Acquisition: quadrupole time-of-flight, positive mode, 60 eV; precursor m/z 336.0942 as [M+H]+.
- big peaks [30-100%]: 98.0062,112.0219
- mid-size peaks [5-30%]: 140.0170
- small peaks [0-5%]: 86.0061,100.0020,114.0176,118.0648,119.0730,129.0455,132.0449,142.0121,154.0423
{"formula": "C16H18ClN3OS", "name": "1-[4-(4-chlorophenyl)piperazin-1-yl]-3-(1,3-thiazol-2-yl)propan-1-one", "smiles": "O=C(CCc1nccs1)N1CCN(c2ccc(Cl)cc2)CC1"}
